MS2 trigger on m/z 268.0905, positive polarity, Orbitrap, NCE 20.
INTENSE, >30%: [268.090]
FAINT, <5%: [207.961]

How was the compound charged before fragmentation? [M+H]+. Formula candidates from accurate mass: C15H13N3S (+0.8 ppm), C13H15FNO2P (+2.9 ppm), C7H17N5O2S2 (+3.2 ppm), C12H11F2N3O2 (+4.8 ppm); 11 CHNOPSFCl formulas within 5 ppm. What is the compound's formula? C15H13N3S. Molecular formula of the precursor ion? C15H14N3S+.
